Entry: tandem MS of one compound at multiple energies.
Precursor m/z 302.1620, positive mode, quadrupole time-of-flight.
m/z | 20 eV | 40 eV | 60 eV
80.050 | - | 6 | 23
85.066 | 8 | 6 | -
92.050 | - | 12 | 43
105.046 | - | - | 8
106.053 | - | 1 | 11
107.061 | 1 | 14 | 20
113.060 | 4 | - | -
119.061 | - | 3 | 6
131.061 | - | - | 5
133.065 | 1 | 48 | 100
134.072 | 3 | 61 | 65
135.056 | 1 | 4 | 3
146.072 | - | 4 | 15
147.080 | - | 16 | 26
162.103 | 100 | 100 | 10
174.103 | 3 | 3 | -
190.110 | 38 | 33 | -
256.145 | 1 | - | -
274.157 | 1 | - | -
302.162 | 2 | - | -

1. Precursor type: [M+H]+
2. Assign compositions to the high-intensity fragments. 190.110 C9H12N5+, 92.050 C6H6N+, 80.050 C5H6N+
3. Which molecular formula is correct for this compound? C15H19N5O2
4. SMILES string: CCc1nnnn1-c1ccccc1NC(=O)C1CCCOC1
